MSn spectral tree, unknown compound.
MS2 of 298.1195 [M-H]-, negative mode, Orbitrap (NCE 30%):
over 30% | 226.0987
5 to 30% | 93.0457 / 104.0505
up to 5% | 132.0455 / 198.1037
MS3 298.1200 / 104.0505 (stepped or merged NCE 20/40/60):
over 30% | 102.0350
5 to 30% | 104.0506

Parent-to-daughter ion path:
C16H16N3O3-, minus C9H10N2O3 gives C7H6N-
FORMULA	C16H17N3O3
SMILES	Cc1cc(C(=O)N(CCC(=O)O)Cc2ccccc2)ncn1
